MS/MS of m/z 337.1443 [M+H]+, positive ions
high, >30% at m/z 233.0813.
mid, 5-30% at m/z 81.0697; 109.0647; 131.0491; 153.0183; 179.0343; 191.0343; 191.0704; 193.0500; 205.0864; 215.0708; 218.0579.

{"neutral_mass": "336.1362", "candidate_formulas": "C22H16N4 (-1.4 ppm), C21H20O4 (+2.6 ppm), C13H25ClN4O2S (-4.9 ppm); 32 CHNOPSFCl formulas within 5 ppm", "formula": "C21H20O4", "class": "Phenylpropanoids and polyketides > Flavonoids > Pyranoflavonoids", "smiles": "COc1cc2c(c3c1C(=O)CC(c1ccccc1)O3)C1C(O2)C1(C)C", "instrument": "Orbitrap ID-X", "collision_energy": "45% (normalized)"}
